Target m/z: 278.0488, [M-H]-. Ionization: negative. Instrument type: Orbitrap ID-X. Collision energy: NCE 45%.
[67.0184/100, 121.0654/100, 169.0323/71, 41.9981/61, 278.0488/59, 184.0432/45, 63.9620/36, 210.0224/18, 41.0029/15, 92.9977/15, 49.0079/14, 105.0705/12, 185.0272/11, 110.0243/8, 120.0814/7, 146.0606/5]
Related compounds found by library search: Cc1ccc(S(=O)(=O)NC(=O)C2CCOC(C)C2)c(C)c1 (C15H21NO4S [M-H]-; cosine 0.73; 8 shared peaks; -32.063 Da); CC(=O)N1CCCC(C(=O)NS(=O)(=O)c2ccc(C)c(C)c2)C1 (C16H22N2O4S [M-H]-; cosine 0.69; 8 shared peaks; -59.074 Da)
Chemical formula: C13H13NO4S
Annotate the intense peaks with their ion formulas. 210.0224 C9H8NO3S-, 184.0432 C8H10NO2S-, 169.0323 C8H9O2S-, 92.9977 C5HO2-, 67.0184 C4H3O-, 63.9620 O2S-, 49.0079 C4H-, 41.9981 CNO-
Give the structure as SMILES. Cc1ccc(S(=O)(=O)NC(=O)c2ccco2)cc1C
